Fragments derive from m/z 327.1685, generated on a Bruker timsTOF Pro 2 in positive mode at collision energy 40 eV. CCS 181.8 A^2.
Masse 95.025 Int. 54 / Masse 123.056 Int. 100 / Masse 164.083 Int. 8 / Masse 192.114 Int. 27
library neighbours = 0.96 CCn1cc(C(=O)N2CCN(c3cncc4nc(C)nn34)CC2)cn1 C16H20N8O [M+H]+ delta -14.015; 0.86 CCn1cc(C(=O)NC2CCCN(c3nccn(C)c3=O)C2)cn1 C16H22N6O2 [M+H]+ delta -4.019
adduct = [M+H]+
candidate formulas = C17H21F3N2O (+1.9 ppm), C15H18N8O (+2.7 ppm), C10H24FN6O3P (-5.9 ppm), C12H24F2N4O2S (+7.4 ppm), C17H27ClN2S (+8.8 ppm); 37 CHNOPSFCl formulas within 10 ppm
formula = C15H18N8O
fragments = 192.114 C10H14N3O+, 164.083 C8H10N3O+, 123.056 C6H7N2O+, 95.025 C4H3N2O+
groups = amide, piperazine, pyrazole
smiles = CCn1cc(C(=O)N2CCN(c3cncc4ncnn34)CC2)cn1
